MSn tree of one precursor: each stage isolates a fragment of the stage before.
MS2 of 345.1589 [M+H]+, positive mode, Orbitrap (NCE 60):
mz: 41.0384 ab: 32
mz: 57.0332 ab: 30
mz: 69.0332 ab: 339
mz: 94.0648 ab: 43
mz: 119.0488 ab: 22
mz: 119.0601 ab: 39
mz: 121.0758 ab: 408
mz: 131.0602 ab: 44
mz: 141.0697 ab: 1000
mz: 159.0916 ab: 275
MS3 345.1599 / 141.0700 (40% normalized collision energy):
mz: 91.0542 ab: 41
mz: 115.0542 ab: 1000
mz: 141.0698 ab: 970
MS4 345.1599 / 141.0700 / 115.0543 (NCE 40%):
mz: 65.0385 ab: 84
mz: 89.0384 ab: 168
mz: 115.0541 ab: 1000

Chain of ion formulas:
C22H21N2O2+, minus C11H12N2O2 gives C11H9+, minus C2H2 gives C9H7+
1. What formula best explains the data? C22H20N2O2
2. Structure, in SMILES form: CC1CN(C(=O)Cc2cccc3ccccc23)c2ccccc2NC1=O
3. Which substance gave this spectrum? 3-methyl-5-[2-(naphthalen-1-yl)acetyl]-2,3,4,5-tetrahydro-1H-1,5-benzodiazepin-2-one
